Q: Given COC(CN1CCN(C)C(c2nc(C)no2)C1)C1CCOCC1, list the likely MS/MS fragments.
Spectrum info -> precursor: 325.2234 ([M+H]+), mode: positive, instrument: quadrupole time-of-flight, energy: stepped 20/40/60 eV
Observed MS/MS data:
LARGE (> 30 %): 98.084 [C5H10N2+], 241.193 [C13H25N2O2+]
MEDIUM (5–30 %): 97.075 [C5H9N2+], 325.224 [C16H29N4O3+]
SMALL (≤ 5 %): 83.061 [C4H7N2+], 124.100 [C7H12N2+], 209.166 [C12H21N2O+]
CCS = 177.6
